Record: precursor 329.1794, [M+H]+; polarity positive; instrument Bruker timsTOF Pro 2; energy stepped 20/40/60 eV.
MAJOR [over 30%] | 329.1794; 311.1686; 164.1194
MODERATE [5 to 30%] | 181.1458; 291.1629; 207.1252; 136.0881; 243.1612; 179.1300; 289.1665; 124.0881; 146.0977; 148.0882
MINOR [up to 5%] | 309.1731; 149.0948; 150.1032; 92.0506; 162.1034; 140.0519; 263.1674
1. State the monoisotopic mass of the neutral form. 328.1711
2. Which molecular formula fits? C15H22F2N4O2
3. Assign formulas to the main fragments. 311.1686 C15H21F2N4O+; 309.1731 C15H22FN4O2+; 289.1665 C15H21N4O2+; 146.0977 C7H13FNO+
4. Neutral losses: H2O (water) to 311.1686; FH (hydrogen fluoride) to 309.1731
5. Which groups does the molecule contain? amide; alcohol; piperidine
6. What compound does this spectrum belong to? 1-[4-(5-ethyl-1H-1,2,4-triazol-3-yl)piperidin-1-yl]-2,2-difluoro-2-(1-hydroxycyclobutyl)ethan-1-one
7. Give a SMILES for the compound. CCc1nc(C2CCN(C(=O)C(F)(F)C3(O)CCC3)CC2)n[nH]1
